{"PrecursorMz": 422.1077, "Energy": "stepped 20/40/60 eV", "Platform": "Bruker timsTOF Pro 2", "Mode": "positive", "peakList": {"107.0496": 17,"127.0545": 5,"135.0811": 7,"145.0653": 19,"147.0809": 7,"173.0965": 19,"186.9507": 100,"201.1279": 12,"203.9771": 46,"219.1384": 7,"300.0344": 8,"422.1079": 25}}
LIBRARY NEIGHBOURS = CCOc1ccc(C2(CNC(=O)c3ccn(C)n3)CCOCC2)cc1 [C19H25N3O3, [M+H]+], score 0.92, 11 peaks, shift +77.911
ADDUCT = [M+H]+
FORMULA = C19H24BrN3O3
FRAGMENTS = 300.0344 C11H15BrN3O2+; 219.1384 C14H19O2+; 203.9771 C5H7BrN3O+; 201.1279 C14H17O+; 186.9507 C5H4BrN2O+; 173.0965 C12H13O+; 145.0653 C10H9O+; 107.0496 C7H7O+
NAME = 4-bromo-N-{[4-(4-ethoxyphenyl)oxan-4-yl]methyl}-1-methyl-1H-pyrazole-3-carboxamide
SMILES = CCOc1ccc(C2(CNC(=O)c3nn(C)cc3Br)CCOCC2)cc1
